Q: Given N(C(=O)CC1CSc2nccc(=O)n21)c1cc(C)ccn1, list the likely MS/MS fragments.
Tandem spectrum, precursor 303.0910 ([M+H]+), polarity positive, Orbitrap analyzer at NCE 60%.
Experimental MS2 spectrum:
68.0128:11[C3H2NO+] 80.0492:6[C5H6N+] 92.0493:2[C6H6N+] 108.0441:83 109.0758:38[C6H9N2+] 110.0598:16 130.0651:2 132.0680:7[C8H8N2+] 134.0473:8[C7H6N2O+] 135.0551:6[C7H7N2O+] 145.0759:4[C9H9N2+] 146.0837:5[C9H10N2+] 147.0915:100[C9H11N2+] 148.0755:3[C9H10NO+] 153.0114:3[C6H5N2OS+] 162.0421:3[C8H6N2O2+] 167.0273:33[C7H7N2OS+] 175.0866:30[C10H11N2O+] 195.0222:4[C8H7N2O2S+]
